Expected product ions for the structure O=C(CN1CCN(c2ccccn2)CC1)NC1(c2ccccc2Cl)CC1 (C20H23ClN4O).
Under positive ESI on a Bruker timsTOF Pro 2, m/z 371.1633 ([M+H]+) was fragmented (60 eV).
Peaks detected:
147.093 (0.84)
145.077 (0.05) "C9H9N2+"
132.069 (0.10) "C8H8N2+"
131.062 (0.04)
121.077 (1.00) "C7H9N2+"
119.061 (0.15)
116.063 (0.10) "C9H8+"
115.055 (0.11) "C9H7+"
107.061 (0.05)
105.045 (0.04) "C6H5N2+"
104.050 (0.02) "C7H6N+"
95.062 (0.06) "C5H7N2+"
94.066 (0.06) "C6H8N+"
82.066 (0.05) "C5H8N+"
80.050 (0.03) "C5H6N+"
78.035 (0.29) "C5H4N+"
CCS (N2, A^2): 189.5
